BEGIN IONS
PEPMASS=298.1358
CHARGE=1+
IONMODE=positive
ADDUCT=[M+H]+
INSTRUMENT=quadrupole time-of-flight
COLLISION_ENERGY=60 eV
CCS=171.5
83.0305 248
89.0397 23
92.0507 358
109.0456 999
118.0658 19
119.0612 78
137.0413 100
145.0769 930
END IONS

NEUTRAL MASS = 297.1277
PRECURSOR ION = C17H17FN3O+
DIAGNOSTIC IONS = 109.0456 = fluorobenzyl
FORMULA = C17H16FN3O
SMILES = c1cccc2[nH]c(CCNC(=O)c3cc(F)ccc3C)nc12
